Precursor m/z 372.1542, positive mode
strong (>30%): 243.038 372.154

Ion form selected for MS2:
[M+H]+
What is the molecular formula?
C17H20F3N3O3
Molecular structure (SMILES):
COCC1(C)CCN(C(=O)c2ccc3c(c2)[nH]c(=O)n3CC(F)(F)F)C1
Instrument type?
Bruker timsTOF Pro 2
Energy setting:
20 eV
Collision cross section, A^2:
186.9
